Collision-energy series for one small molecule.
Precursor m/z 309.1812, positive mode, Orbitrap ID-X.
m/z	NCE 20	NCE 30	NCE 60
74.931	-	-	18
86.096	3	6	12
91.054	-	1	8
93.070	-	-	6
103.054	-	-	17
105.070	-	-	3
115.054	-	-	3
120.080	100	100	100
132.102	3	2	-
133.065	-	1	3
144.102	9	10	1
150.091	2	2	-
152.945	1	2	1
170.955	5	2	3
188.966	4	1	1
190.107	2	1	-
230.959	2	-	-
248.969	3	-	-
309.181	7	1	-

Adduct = [M+H]+
Formula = C16H24N2O4
Np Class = Amino acids and Peptides / Small peptides / Dipeptides
Smiles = O=C(NC(CC(C)C)C(=O)O)C(O)C(N)Cc1ccccc1
Name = Bestatin
Main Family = Streptomycetaceae
